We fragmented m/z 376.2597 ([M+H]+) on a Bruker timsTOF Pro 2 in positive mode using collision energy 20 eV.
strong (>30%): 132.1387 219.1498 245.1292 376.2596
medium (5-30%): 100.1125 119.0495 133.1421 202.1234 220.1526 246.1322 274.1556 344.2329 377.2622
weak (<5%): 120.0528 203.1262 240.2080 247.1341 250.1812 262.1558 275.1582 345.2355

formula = C21H33N3O3
smiles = COC(CNC(=O)NC1CCN(C(=O)c2ccc(C)cc2)CC1)C(C)(C)C
name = 3-(2-methoxy-3,3-dimethylbutyl)-1-[1-(4-methylbenzoyl)piperidin-4-yl]urea
